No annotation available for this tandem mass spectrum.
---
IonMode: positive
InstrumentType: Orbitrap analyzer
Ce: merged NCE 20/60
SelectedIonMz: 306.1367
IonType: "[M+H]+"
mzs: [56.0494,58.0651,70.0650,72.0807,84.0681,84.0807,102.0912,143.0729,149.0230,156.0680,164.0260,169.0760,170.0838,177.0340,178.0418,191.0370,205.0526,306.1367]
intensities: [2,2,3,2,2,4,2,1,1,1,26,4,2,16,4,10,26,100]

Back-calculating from [M+H]+, 306.1367 - 1.0073 yields a neutral mass of 305.1294 Da.
Of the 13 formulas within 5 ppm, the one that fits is C16H20ClN3O (-0.2 ppm, RDBE 8).
Consistent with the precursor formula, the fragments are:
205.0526 C11H10ClN2+, loss of C5H11NO
191.0370 C10H8ClN2+, loss of C6H13NO
169.0760 C11H9N2+, loss of C5H12ClNO
164.0260 C9H7ClN+, loss of C7H14N2O
84.0807 C5H10N+, loss of C11H11ClN2O
70.0650 C4H8N+, loss of C12H13ClN2O
Suggested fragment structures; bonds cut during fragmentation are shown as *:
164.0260 *c1ccnc2cc(Cl)ccc12
Candidate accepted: C(CO)CN1CCN(c2ccnc3cc(Cl)ccc23)CC1, C16H20ClN3O.
